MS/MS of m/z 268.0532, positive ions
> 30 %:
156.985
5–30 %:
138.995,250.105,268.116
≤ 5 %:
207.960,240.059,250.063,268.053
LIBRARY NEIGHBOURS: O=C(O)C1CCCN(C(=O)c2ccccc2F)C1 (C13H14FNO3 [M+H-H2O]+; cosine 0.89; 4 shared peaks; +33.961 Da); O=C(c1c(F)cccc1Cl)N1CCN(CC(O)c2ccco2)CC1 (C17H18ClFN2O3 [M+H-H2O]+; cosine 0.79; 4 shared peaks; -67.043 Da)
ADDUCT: [M+H-H2O]+
FORMULA: C13H13ClFNO3
PRECURSOR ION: C13H12ClFNO2+
FRAGMENTS: 240.059 C12H12ClFNO+; 156.985 C7H3ClFO+; 138.995 C7H4ClO+
NEUTRAL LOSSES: CO (carbon monoxide) to 240.059
GROUPS: carboxylic acid, amide, benzene ring, piperidine, aryl fluoride, aryl chloride
SMILES: O=C(O)C1CCCN(C(=O)c2c(F)cccc2Cl)C1
INSTRUMENT: Orbitrap ID-X
COLLISION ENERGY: 20% (normalized)
